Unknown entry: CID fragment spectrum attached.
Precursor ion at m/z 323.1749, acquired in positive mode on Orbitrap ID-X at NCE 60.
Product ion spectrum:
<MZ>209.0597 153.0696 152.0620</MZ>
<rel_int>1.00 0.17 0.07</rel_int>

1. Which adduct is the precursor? [M+H]+
2. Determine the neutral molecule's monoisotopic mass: 322.1681
3. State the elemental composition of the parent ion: C20H23N2O2+
4. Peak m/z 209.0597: C14H9O2+
5. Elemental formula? C20H22N2O2
6. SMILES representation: C1CN(C(=O)c2ccccc2C(=O)c2ccccc2)CCN1CC
